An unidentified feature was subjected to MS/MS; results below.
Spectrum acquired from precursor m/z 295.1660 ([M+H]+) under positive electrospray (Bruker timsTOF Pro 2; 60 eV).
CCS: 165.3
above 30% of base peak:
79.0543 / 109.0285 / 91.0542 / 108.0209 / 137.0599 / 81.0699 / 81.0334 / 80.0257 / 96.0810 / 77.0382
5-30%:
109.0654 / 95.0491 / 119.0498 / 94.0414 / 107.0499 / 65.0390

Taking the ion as [M+H]+, the neutral mass is 295.1660 - 1.0073 = 294.1587 Da.
With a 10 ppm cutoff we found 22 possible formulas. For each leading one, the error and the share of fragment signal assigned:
C16H18N6 -1.9 ppm, 61%
C15H22N2O4 +2.6 ppm, 100%
C13H19FN6O -5.8 ppm, 91%
C9H23N6O3P +6.1 ppm, 59%
C15H23ClN4 -8.2 ppm, 97%
C15H22N2O4 (+2.6 ppm, RDBE 6) gives the best fit to the product ions.
Fragment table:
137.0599 C8H9O2+, loss of C7H14N2O2
109.0285 C6H5O2+, loss of C9H18N2O2
108.0209 C6H4O2+, loss of C9H19N2O2
96.0810 C6H10N+, loss of C9H13NO4
91.0542 C7H7+, loss of C8H16N2O4
81.0699 C6H9+, loss of C9H14N2O4
81.0334 C5H5O+, loss of C10H18N2O3
80.0257 C5H4O+, loss of C10H19N2O3
79.0543 C6H7+, loss of C9H16N2O4
What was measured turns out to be CCCc1occc1C(=O)N1CCCC(O)(CC(N)=O)C1, i.e. C15H22N2O4.
